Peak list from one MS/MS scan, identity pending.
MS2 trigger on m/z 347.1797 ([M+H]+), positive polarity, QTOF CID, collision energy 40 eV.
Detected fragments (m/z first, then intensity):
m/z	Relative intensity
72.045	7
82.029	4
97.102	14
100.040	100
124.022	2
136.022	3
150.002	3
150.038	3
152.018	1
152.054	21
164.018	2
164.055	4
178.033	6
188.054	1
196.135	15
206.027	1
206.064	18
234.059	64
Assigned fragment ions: 234.059 C12H12NO2S+; 206.064 C11H12NOS+; 196.135 C11H18NO2+; 152.054 C8H10NS+; 100.040 C4H6NO2+. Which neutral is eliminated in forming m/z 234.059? C7H15N. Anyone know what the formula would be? C19H26N2O2S. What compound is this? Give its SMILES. CCC1(CNC(=O)CCC(=O)N2CCSc3ccccc32)CCC1. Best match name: 4-(3,4-dihydro-2H-1,4-benzothiazin-4-yl)-N-[(1-ethylcyclobutyl)methyl]-4-oxobutanamide.
